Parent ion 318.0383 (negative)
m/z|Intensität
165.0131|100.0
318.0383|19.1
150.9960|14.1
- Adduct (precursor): [M-H]-
- Which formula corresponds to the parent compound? C14H13N3O2S2
- Please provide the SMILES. O=C(Cn1cnc2ccsc2c1=O)NCCc1cccs1
- Which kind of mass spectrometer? Bruker timsTOF Pro 2
- CE: 20 eV
- CCS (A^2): 175.0
